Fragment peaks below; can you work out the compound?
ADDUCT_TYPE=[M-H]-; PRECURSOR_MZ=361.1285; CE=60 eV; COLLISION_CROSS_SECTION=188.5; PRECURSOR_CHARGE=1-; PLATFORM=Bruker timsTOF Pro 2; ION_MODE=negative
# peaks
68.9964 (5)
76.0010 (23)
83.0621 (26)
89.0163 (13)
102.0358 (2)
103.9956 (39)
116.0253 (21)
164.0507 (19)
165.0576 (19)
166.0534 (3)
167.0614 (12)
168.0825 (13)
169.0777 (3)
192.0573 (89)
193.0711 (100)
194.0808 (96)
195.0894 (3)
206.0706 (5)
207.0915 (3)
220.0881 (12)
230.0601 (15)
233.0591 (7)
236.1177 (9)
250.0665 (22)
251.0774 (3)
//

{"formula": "C18H17F3N4O", "smiles": "CC(C)n1ncc2c(C(=O)NCC(F)(F)F)cc(-c3ccccc3)nc21", "name": "6-phenyl-1-(propan-2-yl)-N-(2,2,2-trifluoroethyl)-1H-pyrazolo[3,4-b]pyridine-4-carboxamide"}
